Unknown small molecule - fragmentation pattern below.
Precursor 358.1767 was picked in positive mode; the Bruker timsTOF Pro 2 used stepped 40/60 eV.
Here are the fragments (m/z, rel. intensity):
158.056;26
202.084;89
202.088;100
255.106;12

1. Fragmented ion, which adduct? [M+H]+
2. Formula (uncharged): C19H23N3O4
3. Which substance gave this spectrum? 2-[1-(4-acetylpiperazin-1-yl)-1-oxopropan-2-yl]-7-methoxy-1,2-dihydroisoquinolin-1-one
4. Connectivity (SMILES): COc1ccc2ccn(C(C)C(=O)N3CCN(C(C)=O)CC3)c(=O)c2c1
